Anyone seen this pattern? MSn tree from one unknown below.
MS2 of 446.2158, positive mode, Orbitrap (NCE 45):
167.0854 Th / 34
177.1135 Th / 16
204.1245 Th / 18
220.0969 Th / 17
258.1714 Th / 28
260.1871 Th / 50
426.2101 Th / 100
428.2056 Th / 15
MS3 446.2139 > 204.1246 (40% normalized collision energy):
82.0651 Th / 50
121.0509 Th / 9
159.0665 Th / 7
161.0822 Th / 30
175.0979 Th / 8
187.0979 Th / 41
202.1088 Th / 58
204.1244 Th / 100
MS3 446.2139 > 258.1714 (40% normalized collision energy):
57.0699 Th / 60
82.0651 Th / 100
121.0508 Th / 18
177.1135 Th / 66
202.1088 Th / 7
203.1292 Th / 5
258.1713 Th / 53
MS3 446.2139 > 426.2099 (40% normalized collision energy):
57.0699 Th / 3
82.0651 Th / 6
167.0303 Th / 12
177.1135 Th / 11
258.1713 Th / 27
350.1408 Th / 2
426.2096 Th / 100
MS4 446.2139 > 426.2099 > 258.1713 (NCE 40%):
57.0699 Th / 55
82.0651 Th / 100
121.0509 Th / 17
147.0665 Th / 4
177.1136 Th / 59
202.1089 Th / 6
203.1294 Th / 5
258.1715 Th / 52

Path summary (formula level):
C23H27F3N5O+ -(C13H13F3O)-> C10H14N5+
C23H27F3N5O+ -(C9H7F3O)-> C14H20N5+
C23H27F3N5O+ -(FH)-> C23H26F2N5O+ -(C9H6F2O)-> C14H20N5+
adduct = [M+H]+
formula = C23H26F3N5O
smiles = CC(C)(C)c1ccc2nnc(C3CCN(C(=O)Cc4cccc(C(F)(F)F)c4)CC3)n2n1
